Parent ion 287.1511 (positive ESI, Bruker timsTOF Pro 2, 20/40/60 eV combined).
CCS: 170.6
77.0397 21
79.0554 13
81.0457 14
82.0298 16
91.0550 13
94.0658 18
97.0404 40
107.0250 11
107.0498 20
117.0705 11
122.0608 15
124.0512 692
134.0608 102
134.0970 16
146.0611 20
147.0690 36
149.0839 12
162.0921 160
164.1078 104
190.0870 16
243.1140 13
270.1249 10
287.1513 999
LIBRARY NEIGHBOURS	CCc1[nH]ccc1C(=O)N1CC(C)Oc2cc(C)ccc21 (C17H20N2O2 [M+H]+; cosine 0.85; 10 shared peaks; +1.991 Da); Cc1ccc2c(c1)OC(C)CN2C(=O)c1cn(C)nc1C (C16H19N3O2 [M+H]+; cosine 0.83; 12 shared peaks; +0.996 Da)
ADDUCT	[M+H]+
NEUTRAL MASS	286.1430
FORMULA	C15H18N4O2
FRAGMENTS	164.1078 C10H14NO+; 162.0921 C10H12NO+; 134.0608 C8H8NO+; 124.0512 C5H6N3O+
DIAGNOSTIC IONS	77.0397 = phenyl
SMILES	c12ccc(C)cc1OC(C)CN2C(=O)c1cnn(C)c1N
